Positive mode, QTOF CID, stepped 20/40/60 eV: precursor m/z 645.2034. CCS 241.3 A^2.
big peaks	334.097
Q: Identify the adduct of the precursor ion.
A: [2M+Na]+
Q: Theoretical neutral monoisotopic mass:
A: 311.1070
Q: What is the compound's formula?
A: C17H14FN3O2
